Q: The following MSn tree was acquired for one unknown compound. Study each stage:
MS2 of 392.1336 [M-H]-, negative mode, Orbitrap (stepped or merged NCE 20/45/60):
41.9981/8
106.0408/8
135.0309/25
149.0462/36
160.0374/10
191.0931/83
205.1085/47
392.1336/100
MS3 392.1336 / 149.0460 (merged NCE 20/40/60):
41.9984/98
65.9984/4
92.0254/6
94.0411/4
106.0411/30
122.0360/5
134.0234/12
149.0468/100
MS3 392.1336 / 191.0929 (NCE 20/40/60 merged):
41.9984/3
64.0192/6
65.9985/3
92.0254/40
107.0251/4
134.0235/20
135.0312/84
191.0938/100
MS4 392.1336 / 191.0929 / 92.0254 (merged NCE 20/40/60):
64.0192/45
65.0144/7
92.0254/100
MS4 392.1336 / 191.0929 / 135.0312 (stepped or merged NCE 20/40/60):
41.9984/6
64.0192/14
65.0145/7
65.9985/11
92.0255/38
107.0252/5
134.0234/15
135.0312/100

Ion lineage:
C18H17F3N5O2-, minus C12H12F3NO gives C6H5N4O-
C18H17F3N5O2-, minus C9H6F3NO gives C9H11N4O-, minus C4H8 gives C5H3N4O-
Q: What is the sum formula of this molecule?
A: C18H18F3N5O2
Q: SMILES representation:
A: CC(C)(C)n1ncc2c(=O)n(CC(=O)Nc3ccccc3C(F)(F)F)cnc21
